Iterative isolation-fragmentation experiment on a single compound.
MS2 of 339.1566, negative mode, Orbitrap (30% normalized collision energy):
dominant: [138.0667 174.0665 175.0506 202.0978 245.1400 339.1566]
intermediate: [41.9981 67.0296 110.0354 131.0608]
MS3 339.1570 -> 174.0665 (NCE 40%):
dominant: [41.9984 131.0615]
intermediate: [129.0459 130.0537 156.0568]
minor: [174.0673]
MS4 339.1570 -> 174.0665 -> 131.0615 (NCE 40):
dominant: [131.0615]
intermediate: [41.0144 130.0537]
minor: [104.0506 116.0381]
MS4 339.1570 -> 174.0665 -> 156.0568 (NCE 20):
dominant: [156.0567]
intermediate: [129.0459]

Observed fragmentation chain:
C17H19N6O2- -(C8H11N3O)-> C9H8N3O- -(CHNO)-> C8H7N2-
C17H19N6O2- -(C8H11N3O)-> C9H8N3O- -(H2O)-> C9H6N3-
Precursor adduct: [M-H]-. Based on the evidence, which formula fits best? C17H20N6O2. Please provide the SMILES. CCN(CCNC(=O)c1ccn[nH]1)C(=O)c1cc(C)cc2cn[nH]c12.
